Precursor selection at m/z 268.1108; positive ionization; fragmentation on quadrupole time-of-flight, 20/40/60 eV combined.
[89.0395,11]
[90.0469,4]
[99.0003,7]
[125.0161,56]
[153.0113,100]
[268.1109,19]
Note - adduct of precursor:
[M+H]+
Formulas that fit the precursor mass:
C14H18ClNO2 (+3.4 ppm), C12H14FN3O3 (+6.0 ppm), C7H12F3N7O (-7.6 ppm); 21 CHNOPSFCl formulas within 10 ppm
Which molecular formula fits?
C14H18ClNO2
Composition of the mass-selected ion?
C14H19ClNO2+
Sum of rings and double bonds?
6
Canonical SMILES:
Cc1c(Cl)cccc1C(=O)NC(C)C1CCOC1
